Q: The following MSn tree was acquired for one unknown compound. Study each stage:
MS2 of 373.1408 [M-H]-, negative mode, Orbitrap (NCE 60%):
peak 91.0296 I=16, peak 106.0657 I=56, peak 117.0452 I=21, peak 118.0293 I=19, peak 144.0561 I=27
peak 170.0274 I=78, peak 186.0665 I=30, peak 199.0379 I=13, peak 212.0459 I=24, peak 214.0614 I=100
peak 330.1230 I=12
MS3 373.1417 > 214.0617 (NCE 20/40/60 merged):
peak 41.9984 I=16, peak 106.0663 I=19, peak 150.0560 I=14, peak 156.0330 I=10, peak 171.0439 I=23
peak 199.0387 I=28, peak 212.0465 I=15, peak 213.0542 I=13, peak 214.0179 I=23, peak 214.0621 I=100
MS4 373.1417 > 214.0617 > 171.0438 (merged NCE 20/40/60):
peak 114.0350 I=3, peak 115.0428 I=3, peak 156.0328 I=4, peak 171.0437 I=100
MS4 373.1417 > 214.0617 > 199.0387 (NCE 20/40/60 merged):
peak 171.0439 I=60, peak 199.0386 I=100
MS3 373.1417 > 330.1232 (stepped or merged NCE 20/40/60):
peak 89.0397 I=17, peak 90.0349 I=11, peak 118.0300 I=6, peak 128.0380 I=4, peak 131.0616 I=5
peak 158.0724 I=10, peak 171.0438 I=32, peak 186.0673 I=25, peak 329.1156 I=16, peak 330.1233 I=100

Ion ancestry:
C20H17N6O2- -(C9H9N3)-> C11H8N3O2- -(C2H3O)-> C9H5N3O-
C20H17N6O2- -(C9H9N3)-> C11H8N3O2- -(CH3)-> C10H5N3O2-
FORMULA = C20H18N6O2
SMILES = COc1cccc(-c2cc(NC(=O)c3cccc(-n4cccn4)n3)n(C)n2)c1
